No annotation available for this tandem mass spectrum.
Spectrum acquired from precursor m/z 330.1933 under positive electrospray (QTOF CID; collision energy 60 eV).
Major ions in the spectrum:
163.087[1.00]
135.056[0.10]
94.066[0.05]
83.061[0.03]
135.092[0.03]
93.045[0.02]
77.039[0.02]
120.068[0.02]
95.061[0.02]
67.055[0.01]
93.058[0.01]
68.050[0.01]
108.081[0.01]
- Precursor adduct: [M+H]+
- Chemical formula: C17H23N5O2
- Structure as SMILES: Cc1cnn(C2C(O)CC2NC(=O)c2nn(C)c3c2CCCC3)c1
